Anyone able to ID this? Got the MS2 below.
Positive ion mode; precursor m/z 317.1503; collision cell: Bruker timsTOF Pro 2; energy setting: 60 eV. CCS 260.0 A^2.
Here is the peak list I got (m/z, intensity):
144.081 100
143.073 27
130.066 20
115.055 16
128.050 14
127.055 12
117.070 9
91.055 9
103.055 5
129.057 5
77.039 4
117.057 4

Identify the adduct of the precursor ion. [M+H]+
So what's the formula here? C17H20N2O4
What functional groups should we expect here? carboxylic acid, amide, alcohol, benzene ring, indole, piperidine
Structure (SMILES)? Cc1cc2ccccc2n1CC(=O)N1CCC(O)(C(=O)O)CC1
Title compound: 4-hydroxy-1-[2-(2-methyl-1H-indol-1-yl)acetyl]piperidine-4-carboxylic acid
